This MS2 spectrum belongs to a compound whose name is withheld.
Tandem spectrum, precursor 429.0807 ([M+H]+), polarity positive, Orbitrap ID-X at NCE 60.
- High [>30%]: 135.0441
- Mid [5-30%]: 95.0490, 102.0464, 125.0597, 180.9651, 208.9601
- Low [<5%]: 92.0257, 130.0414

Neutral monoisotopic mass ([M+H]+): 429.0807 - 1.0073 = 428.0734 Da
Elemental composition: C21H21BrN2O3, -0.3 ppm, RDBE 12.
So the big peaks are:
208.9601 C9H6BrO+, loss of C12H16N2O2
180.9651 C8H6Br+, loss of C13H16N2O3
135.0441 C8H7O2+, loss of C13H15BrN2O; methylenedioxybenzyl or methoxybenzoyl
102.0464 C8H6+, loss of C13H16BrN2O3
95.0490 C6H7O+, loss of C15H15BrN2O2
Annotated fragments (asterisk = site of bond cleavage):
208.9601 *C(=O)C=Cc1ccc(Br)cc1
180.9651 *C=Cc1ccc(Br)cc1
135.0441 *C(=O)c1ccc(OC)cc1
102.0464 *C=Cc1ccc(*)cc1
The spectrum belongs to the C21H21BrN2O3 compound COc1ccc(C(=O)N2CCN(C(=O)C=Cc3ccc(Br)cc3)CC2)cc1.
